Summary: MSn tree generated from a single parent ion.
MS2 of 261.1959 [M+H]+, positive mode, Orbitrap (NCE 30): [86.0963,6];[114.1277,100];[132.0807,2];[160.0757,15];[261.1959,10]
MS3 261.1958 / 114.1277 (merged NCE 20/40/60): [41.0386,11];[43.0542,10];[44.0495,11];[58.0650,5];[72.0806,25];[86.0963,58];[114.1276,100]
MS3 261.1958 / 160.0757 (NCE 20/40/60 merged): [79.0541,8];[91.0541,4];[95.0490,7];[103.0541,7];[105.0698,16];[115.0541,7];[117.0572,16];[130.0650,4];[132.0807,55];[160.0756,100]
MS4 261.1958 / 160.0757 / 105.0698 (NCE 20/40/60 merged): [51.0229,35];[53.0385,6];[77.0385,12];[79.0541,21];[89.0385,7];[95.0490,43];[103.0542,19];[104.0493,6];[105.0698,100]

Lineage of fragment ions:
C16H25N2O+, minus C9H9NO gives C7H16N+
C16H25N2O+, minus C6H15N gives C10H10NO+, minus C2HNO gives C8H9+
Question: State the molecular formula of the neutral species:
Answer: C16H24N2O
Question: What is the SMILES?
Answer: CCCN(CCC)CCc1cccc2c1CC(=O)N2
Question: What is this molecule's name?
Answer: ropinirole
